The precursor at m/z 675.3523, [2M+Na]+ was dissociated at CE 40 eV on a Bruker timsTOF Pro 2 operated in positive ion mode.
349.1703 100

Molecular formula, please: C17H24F2N2O2
